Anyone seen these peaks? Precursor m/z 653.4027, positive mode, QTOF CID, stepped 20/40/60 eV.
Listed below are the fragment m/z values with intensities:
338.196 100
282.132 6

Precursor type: [2M+Na]+
Formula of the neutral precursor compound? C17H25N5O
What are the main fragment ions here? 338.196 C17H25N5NaO+; 282.132 C13H17N5NaO+
Output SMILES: Cc1cnn(CCNC(=O)c2cc(C3CC3)nn2C(C)(C)C)c1
